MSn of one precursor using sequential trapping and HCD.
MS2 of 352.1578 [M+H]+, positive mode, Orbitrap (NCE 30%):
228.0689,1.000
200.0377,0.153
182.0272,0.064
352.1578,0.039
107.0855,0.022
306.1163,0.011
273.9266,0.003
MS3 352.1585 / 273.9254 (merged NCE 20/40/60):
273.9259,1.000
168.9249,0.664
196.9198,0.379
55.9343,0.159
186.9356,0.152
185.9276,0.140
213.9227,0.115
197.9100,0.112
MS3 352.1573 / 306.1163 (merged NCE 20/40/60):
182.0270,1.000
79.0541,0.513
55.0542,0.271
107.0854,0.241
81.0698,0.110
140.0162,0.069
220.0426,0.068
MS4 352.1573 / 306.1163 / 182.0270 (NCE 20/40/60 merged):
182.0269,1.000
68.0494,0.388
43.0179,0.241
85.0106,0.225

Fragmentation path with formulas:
C18H26NO4S+, minus C2H6O gives C16H20NO3S+, minus C8H12O gives C8H8NO2S+
Question: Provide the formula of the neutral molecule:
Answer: C18H25NO4S
Question: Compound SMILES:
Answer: CCOC(=O)c1c(NC(=O)CCC2CCCC2)sc(C(C)=O)c1C
